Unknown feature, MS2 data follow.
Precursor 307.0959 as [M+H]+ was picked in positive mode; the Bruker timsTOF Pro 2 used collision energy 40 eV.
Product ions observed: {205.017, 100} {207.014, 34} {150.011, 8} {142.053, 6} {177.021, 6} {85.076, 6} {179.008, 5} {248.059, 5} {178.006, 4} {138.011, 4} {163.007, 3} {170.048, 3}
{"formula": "C14H15ClN4O2", "smiles": "c1cc(Cl)ccc1-n1cc(C(=O)NCCNC(C)=O)cn1", "name": "N-(2-{[1-(4-chlorophenyl)-1H-pyrazol-4-yl]formamido}ethyl)acetamide"}
